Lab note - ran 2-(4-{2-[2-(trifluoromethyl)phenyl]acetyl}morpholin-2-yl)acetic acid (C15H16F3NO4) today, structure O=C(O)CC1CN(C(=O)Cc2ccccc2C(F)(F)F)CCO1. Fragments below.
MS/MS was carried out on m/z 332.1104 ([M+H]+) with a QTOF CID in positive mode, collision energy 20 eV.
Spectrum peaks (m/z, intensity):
85.029 26
128.071 300
146.082 106
159.042 98
190.066 38
208.078 84
228.083 31
252.084 25
272.090 63
292.097 32
312.105 999
314.100 25
332.111 399
CCS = 166.6
